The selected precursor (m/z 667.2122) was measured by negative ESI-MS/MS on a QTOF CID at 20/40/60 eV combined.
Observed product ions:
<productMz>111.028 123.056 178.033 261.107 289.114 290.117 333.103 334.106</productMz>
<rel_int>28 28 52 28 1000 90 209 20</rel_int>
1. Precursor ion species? [2M-H]-
2. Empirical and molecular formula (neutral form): C15H18N4O3S
3. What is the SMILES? CCc1ccsc1C(=O)N1CCCC(n2cc(C(=O)O)nn2)C1
